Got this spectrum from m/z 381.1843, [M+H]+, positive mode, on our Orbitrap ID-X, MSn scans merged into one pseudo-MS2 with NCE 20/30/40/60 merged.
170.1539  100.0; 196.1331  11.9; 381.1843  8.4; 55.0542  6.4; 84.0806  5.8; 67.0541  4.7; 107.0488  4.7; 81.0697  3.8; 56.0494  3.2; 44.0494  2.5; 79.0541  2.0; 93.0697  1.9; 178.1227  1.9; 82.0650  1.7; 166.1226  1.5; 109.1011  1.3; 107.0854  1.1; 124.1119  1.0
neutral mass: 380.1770
formula: C19H28N2O4S
fragments: 196.1331 C11H18NO2+; 170.1539 C10H20NO+; 107.0488 C7H7O+; 84.0806 C5H10N+; 81.0697 C6H9+; 67.0541 C5H7+; 56.0494 C3H6N+; 55.0542 C4H7+
smiles: CS(=O)(=O)c1ccc(CNC(=O)N2CCC(C3CCOCC3)CC2)cc1
